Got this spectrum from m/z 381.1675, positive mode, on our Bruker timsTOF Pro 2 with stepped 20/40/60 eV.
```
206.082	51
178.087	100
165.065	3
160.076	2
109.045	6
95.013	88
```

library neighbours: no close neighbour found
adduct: [M+H]+
neutral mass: 380.1597
candidate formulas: C19H20N6O3 (+1.4 ppm), C16H26F6OS (-1.7 ppm), C12H28F3N4O2PS (-5.4 ppm), C13H25ClN6O5 (+7.2 ppm); 103 CHNOPSFCl formulas within 10 ppm
formula: C19H20N6O3
precursor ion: C19H21N6O3+
fragments: 206.082 C11H12NO3+; 178.087 C10H12NO2+; 95.013 C5H3O2+
smiles: Cn1nnnc1-c1cccc(NC(=O)C2CCCCN2C(=O)c2ccco2)c1
